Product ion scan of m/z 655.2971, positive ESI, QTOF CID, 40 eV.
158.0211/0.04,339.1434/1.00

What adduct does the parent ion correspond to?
[2M+Na]+
Exact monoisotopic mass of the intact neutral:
316.1535
Neutral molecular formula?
C16H20N4O3
